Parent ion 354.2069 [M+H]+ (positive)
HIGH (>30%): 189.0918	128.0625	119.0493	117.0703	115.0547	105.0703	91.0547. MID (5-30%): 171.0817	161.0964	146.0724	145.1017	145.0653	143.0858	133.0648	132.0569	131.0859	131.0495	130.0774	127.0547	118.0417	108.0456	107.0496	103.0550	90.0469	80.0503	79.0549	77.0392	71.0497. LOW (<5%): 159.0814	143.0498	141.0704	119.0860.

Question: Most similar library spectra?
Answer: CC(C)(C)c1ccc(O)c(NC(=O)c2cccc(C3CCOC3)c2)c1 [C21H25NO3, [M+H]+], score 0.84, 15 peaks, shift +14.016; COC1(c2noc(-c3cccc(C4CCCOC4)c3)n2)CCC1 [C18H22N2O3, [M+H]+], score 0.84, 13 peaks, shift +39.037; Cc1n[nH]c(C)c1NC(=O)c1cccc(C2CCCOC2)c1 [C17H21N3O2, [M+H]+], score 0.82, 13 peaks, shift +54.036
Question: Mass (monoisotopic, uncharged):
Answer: 353.1991
Question: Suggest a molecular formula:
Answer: C22H27NO3
Question: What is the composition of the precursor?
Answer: C22H28NO3+
Question: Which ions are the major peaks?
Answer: 189.0918 C12H13O2+; 128.0625 C10H8+; 119.0493 C8H7O+; 117.0703 C9H9+; 115.0547 C9H7+; 105.0703 C8H9+; 91.0547 C7H7+; 71.0497 C4H7O+
Question: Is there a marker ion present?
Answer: 91.0547 = benzyl/tropylium
Question: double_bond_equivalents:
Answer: 10
Question: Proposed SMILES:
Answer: CC(C)(C)c1ccc(O)c(NC(=O)c2cccc(C3CCCOC3)c2)c1
Question: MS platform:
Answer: Bruker timsTOF Pro 2
Question: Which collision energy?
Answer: 60 eV
Question: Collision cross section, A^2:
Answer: 195.8
